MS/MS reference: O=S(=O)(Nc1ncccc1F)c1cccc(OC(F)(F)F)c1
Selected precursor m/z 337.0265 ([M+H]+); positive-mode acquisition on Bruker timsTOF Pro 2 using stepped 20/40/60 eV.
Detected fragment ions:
Abundant, > 30 %: 85.033,112.043 [C5H5FN2+],337.027 [C12H9F4N2O3S+]. Less abundant, 5–30 %: 95.030,161.021 [C7H4F3O+],189.027,224.983 [C7H4F3O3S+],271.049.
Collision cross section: 165.5
